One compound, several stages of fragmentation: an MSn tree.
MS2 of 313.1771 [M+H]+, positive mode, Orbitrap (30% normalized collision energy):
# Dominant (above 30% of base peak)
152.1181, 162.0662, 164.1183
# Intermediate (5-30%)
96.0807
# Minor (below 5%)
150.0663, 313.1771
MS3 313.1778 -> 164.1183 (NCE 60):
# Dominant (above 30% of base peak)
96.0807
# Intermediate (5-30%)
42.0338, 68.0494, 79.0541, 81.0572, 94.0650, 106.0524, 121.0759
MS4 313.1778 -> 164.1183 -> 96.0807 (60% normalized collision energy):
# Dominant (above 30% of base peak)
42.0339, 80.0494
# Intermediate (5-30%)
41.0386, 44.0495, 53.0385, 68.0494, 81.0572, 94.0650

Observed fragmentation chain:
C16H21N6O+ -(C7H7N3O)-> C9H14N3+ -(C3H4N2)-> C6H10N+
Question: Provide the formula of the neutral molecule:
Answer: C16H20N6O
Question: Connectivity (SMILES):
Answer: COc1ccc2[nH]c(CN3CCC(c4ncc[nH]4)CC3)nc2n1
